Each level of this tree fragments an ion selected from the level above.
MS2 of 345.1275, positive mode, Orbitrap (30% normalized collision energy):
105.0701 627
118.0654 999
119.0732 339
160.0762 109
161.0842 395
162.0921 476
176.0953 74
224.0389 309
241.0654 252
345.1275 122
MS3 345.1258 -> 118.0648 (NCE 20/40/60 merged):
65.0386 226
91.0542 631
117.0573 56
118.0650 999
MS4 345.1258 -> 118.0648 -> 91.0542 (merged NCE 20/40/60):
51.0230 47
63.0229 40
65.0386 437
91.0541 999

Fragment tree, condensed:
C18H21N2O3S+ -(C10H13NO3S)-> C8H8N+ -(CHN)-> C7H7+
Which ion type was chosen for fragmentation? [M+H]+
Predicted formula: C18H20N2O3S
Elucidated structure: CC(=O)N1CCc2cc(S(=O)(=O)NC(C)c3ccccc3)ccc21
